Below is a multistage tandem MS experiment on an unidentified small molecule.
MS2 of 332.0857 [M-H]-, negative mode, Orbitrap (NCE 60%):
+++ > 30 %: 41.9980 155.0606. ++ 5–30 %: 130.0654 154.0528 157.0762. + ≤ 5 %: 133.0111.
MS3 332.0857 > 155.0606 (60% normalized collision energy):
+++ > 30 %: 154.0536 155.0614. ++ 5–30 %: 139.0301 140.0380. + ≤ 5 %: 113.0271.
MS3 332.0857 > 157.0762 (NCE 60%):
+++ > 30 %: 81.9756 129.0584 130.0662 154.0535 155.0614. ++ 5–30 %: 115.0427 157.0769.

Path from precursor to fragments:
C19H14N3OS- -(C9H7NOS)-> C10H7N2-
C19H14N3OS- -(C9H5NOS)-> C10H9N2-
formula	C19H15N3OS
smiles	Cc1[nH]c2ccccc2c1C=NNC(=O)c1csc2ccccc12
name	N'-[(2-methyl-1H-indol-3-yl)methylene]-1-benzothiophene-3-carbohydrazide
